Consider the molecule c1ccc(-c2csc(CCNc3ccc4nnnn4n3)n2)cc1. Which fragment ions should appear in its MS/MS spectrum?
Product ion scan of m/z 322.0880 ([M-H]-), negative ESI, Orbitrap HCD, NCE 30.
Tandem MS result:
strong (>30%): 174.037 [C10H8NS-] 78.022
medium (5-30%): 117.045 135.042 [C4H3N6-] 197.058 186.038 [C11H8NS-] 322.088 [C15H12N7S-]
